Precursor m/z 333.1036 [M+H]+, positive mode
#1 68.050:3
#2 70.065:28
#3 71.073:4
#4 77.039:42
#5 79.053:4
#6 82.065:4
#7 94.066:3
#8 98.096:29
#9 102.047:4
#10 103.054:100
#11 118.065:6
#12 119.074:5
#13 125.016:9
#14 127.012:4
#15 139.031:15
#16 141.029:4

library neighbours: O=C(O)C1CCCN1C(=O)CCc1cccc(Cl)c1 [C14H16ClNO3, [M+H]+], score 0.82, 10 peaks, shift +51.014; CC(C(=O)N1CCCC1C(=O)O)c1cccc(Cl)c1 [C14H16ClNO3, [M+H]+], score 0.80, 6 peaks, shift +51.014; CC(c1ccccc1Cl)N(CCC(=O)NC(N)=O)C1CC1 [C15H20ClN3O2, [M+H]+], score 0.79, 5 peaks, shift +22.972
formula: C14H21ClN2O3S
fragments: 139.031 C8H8Cl+; 119.074 C8H9N+; 118.065 C8H8N+; 103.054 C8H7+; 98.096 C6H12N+; 82.065 C5H8N+; 77.039 C6H5+; 70.065 C4H8N+
smiles: CC1CN(S(=O)(=O)NCCc2cccc(Cl)c2)CC(C)O1
instrument: Bruker timsTOF Pro 2
collision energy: 60 eV
ccs: 164.5
